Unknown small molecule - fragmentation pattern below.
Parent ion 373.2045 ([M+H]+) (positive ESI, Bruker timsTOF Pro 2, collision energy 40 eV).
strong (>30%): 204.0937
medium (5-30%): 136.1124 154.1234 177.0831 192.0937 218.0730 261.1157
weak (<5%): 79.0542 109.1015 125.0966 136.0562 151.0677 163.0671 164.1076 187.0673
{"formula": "C20H25FN4O2", "smiles": "Cc1cc(NC(=O)CN2CCC(O)C23CCCC3)n(-c2ccc(F)cc2)n1"}
